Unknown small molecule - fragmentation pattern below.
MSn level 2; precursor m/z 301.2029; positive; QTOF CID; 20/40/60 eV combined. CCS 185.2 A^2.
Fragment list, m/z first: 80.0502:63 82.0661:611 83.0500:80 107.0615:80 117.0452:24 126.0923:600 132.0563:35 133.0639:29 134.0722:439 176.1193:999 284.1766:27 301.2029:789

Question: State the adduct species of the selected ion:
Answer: [M+H]+
Question: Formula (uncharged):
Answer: C17H24N4O
Question: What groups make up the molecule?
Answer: amide, secondary amine, benzene ring, piperidine, pyrazole
Question: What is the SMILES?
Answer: CC(C)n1cc2cc(NC(=O)CC3CCNCC3)ccc2n1
